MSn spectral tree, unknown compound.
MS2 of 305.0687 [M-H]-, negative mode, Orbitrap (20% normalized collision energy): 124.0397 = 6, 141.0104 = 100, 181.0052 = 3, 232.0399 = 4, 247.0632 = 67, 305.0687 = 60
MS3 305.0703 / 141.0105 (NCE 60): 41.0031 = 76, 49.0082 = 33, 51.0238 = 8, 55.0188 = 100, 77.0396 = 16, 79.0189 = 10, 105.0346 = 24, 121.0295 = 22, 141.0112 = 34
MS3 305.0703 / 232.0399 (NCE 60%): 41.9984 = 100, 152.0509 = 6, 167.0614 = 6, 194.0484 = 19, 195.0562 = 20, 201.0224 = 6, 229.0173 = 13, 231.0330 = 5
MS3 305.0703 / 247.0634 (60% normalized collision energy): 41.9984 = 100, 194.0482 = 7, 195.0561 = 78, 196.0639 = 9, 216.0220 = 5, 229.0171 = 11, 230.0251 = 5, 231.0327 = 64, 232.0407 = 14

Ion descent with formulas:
C15H14ClN2O3-, minus C8H8N2O2 gives C7H6ClO-
C15H14ClN2O3-, minus C2H2O2 gives C13H12ClN2O-
- Formula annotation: C15H15ClN2O3
- Structure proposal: COc1ccc(NC(=O)COc2ccc(Cl)cc2C)cn1
